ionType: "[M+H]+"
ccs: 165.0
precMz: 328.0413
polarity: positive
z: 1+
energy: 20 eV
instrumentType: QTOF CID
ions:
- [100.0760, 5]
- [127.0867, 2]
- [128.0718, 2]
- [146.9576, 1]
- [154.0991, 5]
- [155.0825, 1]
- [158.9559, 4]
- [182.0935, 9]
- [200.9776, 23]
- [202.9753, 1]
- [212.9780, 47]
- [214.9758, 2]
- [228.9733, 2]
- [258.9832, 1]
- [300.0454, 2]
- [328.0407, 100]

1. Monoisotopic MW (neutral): 327.0331
2. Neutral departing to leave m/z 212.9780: C5H9NO2
3. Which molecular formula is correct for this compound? C11H14BrN5O2
4. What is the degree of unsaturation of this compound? 7
5. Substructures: secondary amine; morpholine; pyrazole; aryl bromide
6. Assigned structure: CC1CNCC(c2nc(Cn3cc(Br)cn3)no2)O1
